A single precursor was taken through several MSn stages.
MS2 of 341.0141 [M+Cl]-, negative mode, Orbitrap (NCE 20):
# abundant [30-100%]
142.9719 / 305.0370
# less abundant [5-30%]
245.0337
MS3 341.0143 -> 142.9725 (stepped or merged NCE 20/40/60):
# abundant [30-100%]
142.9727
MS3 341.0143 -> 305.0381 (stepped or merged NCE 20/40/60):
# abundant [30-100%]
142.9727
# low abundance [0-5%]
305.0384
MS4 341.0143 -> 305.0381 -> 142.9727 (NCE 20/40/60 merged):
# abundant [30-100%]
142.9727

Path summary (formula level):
C12H11Cl2N6S- -(C6H7ClN6)-> C6H4ClS-
C12H11Cl2N6S- -(ClH)-> C12H10ClN6S- -(C6H6N6)-> C6H4ClS-
- Neutral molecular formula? C12H11ClN6S
- Molecular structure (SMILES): Clc1ccc(SCCNc2ccc3nnnn3n2)cc1
